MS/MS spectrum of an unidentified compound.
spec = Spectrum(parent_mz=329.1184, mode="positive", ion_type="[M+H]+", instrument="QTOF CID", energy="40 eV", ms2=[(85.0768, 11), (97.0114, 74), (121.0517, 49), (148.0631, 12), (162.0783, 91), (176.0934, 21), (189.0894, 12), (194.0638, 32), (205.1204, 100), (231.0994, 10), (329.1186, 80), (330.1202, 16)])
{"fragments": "205.1204 C9H13N6+; 162.0783 C7H8N5+; 97.0114 C5H5S+", "formula": "C15H16N6OS", "rdbe": "11", "smiles": "O=C(Cc1cccs1)N1CCN(c2ccc3nncn3n2)CC1"}
